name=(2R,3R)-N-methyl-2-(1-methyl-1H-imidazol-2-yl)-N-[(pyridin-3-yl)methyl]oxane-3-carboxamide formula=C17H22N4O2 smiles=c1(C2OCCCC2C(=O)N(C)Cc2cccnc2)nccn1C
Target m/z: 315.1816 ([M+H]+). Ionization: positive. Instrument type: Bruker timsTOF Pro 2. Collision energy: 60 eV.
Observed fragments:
(147.092,34)
(121.076,43)
(120.068,38)
(119.061,24)
(111.044,50)
(109.040,32)
(95.061,31)
(92.050,100)
